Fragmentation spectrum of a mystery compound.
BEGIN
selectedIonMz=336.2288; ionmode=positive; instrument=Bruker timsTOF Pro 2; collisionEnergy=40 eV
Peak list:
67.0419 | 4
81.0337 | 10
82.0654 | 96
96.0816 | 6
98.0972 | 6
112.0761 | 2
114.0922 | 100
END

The [M+H]+ assignment implies a neutral mass of 336.2288 - 1.0073 = 335.2215 Da.
Accurate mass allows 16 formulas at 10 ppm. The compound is C18H29N3O3 (+1.9 ppm, 6 rings plus double bonds).
Given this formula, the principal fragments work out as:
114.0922 C6H12NO+, loss of C12H18N2O2
98.0972 C6H12N+, loss of C12H18N2O3
96.0816 C6H10N+, loss of C12H20N2O3
82.0654 C5H8N+, loss of C13H22N2O3
81.0337 C5H5O+, loss of C13H25N3O2
Assigned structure C1CN(C)CCC1N(Cc1ccco1)C(=O)C1CC(OC)CN1C; molecular formula C18H29N3O3.
